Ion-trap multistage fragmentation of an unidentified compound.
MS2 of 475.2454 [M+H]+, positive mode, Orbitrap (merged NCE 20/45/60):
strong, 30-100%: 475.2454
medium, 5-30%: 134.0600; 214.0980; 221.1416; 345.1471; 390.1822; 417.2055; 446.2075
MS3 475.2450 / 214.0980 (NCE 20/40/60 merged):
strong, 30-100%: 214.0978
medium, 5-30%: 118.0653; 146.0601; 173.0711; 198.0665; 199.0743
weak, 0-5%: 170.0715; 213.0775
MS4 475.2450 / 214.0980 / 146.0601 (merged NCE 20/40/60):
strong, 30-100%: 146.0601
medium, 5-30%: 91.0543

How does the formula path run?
C26H31N6O3+, minus C14H19N3O2 gives C12H12N3O+, minus C3H4N2 gives C9H8NO+
Predicted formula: C26H30N6O3
How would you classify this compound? Phenylpiperidines
Putative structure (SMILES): CCOc1cc(N2CCC(O)CC2)ccc1Nc1ncc2c(n1)N(C)c1ccccc1C(=O)N2C
Annotated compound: XMD8-92
